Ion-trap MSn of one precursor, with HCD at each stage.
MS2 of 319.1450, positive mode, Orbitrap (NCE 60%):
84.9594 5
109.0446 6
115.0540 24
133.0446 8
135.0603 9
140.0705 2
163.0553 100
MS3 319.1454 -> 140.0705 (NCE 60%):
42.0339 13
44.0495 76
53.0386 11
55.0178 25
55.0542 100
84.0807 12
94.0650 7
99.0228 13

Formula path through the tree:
C17H20FN2O3+ -(C10H10FNO)-> C7H10NO2+
adduct	[M+H]+
formula	C17H19FN2O3
smiles	Cc1c(CNC(=O)C2CCN(C)C(=O)C2)oc2ccc(F)cc12
name	N-[(5-fluoro-3-methyl-1-benzofuran-2-yl)methyl]-1-methyl-2-oxopiperidine-4-carboxamide
